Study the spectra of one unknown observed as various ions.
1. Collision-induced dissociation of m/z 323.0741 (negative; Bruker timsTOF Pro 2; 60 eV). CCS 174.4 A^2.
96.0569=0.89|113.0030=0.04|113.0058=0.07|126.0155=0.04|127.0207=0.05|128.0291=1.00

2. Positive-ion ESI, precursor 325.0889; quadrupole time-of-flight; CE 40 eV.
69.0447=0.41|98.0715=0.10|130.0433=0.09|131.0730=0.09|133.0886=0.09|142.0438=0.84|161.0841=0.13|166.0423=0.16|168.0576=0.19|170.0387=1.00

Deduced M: 324.0814 from 323.0741 as [M-H]-, 324.0816 from 325.0889 as [M+H]+.
1. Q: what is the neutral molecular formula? C14H17ClN4OS
2. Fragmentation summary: from the [M+H]+ precursor, 170.0387 C6H8N3OS+; 168.0576 C9H11ClN+; 166.0423 C9H9ClN+; 142.0438 C5H8N3S+; 98.0715 C4H8N3+
3. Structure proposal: c1(Cl)cc(C)cc(C)c1NC(=O)CSc1nnc(C)n1C
